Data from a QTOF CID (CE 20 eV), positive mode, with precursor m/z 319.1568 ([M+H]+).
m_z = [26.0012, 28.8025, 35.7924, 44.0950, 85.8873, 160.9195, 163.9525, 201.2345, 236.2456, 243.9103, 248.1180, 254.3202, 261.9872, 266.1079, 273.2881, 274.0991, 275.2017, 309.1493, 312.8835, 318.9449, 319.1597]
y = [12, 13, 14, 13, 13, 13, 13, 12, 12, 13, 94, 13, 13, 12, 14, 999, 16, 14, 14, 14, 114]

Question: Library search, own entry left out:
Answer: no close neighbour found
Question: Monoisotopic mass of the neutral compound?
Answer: 318.1492
Question: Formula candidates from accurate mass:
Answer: C16H19FN4O2 (+1.0 ppm), C14H24FN2O3P (-4.2 ppm), C19H26S2 (+6.1 ppm), C10H21F3N4O4 (-6.2 ppm); 38 CHNOPSFCl formulas within 10 ppm
Question: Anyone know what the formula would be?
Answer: C16H19FN4O2
Question: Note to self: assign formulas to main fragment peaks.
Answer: 274.0991 C14H13FN3O2+
Question: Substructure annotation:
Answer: amide, benzene ring, pyrazole
Question: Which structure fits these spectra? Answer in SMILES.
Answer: CCNC(=O)c1ccc(C)c(NC(=O)c2cnn(CCF)c2)c1
Question: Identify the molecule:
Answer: N-[5-(ethylcarbamoyl)-2-methylphenyl]-1-(2-fluoroethyl)-1H-pyrazole-4-carboxamide
